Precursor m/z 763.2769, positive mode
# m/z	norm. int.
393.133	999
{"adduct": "[2M+Na]+", "formula": "C19H19FN4O3", "instrument": "Bruker timsTOF Pro 2", "collision_energy": "40 eV", "ccs": "274.5"}
